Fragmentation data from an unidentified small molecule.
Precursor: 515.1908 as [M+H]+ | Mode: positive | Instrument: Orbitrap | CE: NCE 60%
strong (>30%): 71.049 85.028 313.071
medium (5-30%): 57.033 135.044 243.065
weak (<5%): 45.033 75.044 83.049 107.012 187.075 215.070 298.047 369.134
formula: C27H30O10
np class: Shikimates and Phenylpropanoids; Flavonoids
groups: phenol; alcohol; methoxy; glycoside; benzene ring; prenyl
smiles: COc1ccc(-c2oc3c(CC=C(C)C)c(O)cc(O)c3c(=O)c2OC2OC(C)C(O)C(O)C2O)cc1
name: Baohuoside I
main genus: Epimedium
